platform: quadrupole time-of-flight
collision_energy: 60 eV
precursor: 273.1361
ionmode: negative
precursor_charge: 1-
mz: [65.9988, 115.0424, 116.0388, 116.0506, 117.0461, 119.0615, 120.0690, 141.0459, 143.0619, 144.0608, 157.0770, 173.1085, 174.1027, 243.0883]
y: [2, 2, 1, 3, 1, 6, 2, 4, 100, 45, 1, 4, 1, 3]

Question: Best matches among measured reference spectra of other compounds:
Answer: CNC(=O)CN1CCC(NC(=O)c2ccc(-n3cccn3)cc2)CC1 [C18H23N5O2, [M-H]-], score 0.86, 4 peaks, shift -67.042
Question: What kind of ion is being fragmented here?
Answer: [M-H]-
Question: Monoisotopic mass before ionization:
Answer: 274.1430
Question: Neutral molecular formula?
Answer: C14H18N4O2
Question: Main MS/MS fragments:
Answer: 119.0615 C7H7N2-, 116.0506 C8H6N-
Question: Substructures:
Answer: aniline nitrogen; benzene ring; pyrimidine
Question: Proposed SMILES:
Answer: c1(=O)[nH]c(Nc2cccc(N(C)CC)c2)cc(=O)n1C
